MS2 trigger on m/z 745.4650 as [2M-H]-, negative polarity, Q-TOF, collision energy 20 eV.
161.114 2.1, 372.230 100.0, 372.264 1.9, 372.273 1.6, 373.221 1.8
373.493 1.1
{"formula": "C21H31N3O3", "fragments": "372.230 C21H30N3O3-"}
